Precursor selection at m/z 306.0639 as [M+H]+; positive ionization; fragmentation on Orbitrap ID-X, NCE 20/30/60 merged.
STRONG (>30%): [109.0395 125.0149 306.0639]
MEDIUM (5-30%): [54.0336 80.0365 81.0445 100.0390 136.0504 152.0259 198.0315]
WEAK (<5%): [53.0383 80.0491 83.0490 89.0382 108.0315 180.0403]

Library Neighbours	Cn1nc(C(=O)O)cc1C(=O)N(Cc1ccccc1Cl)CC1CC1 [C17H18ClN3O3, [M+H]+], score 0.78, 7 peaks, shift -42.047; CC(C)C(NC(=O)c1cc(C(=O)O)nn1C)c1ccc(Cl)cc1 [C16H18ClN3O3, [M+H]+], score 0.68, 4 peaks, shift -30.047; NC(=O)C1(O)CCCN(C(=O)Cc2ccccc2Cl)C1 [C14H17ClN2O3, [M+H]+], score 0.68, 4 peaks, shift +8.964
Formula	C14H12ClN3O3
Fragments	125.0149 C7H6Cl+, 109.0395 C5H5N2O+, 81.0445 C4H5N2+
Diagnostic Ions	125.0149 = chlorobenzyl
Smiles	O=C(O)CN(Cc1ccc(Cl)cc1)C(=O)c1ccnnc1
